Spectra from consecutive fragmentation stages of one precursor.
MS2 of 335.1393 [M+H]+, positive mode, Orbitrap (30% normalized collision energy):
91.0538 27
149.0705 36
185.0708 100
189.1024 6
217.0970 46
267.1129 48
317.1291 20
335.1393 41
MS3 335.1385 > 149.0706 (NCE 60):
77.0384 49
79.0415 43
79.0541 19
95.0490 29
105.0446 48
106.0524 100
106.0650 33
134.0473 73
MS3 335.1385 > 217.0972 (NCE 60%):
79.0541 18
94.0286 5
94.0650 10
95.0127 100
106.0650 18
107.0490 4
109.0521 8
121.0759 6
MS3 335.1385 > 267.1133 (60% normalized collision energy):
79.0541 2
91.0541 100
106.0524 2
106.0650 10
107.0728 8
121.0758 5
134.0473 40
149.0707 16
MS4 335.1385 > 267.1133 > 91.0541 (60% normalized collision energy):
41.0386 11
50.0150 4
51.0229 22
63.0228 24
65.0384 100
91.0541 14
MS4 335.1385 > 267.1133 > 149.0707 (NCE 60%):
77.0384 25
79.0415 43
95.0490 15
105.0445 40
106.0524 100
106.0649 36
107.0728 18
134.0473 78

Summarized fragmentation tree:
C20H19N2O3+ -(C12H10O2)-> C8H9N2O+
C20H19N2O3+ -(C8H6O)-> C12H13N2O2+
C20H19N2O3+ -(C4H4O)-> C16H15N2O2+ -(C9H8N2O2)-> C7H7+
C20H19N2O3+ -(C4H4O)-> C16H15N2O2+ -(C8H6O)-> C8H9N2O+
1. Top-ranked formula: C20H18N2O3
2. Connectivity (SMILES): Cc1ccc(NC(=O)c2ccco2)cc1NC(=O)Cc1ccccc1
